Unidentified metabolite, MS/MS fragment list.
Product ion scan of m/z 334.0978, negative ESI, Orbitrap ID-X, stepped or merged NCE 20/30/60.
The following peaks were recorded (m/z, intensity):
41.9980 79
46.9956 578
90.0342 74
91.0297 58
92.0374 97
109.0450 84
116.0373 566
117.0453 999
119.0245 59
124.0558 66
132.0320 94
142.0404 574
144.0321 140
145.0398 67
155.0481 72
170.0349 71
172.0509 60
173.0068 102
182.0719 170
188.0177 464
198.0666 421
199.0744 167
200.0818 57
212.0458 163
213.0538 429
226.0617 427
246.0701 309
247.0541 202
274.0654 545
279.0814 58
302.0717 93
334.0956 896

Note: [M-H]- assumed; M = 334.0978 + 1.0073 = 335.1051 Da.
Mass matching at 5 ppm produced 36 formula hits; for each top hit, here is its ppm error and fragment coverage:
C14H17N5O3S -0.4 ppm, 90%
C12H11F2N9O -1.2 ppm, 78%
C9H17F4N5O2S +3.5 ppm, 80%
C11H18FN5O4S -3.8 ppm, 85%
C9H12F3N9O2 -4.6 ppm, 71%
C14H17N5O3S was retained as the molecular formula: -0.4 ppm, RDBE 9, best fragment agreement.
Going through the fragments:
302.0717 C13H12N5O2S-, loss of methanol (CH4O)
46.9956 CH3S-, loss of C13H13N5O3
41.9980 CNO-, loss of C13H16N4O2S; cyanate
Rough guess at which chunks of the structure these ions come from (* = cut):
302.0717 *C(=O)C(CCSC)NC(=O)c1ccc(-n2cnnn2)cc1
Formula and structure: C14H17N5O3S; COC(=O)C(CCSC)NC(=O)c1ccc(-n2cnnn2)cc1
Mirror-image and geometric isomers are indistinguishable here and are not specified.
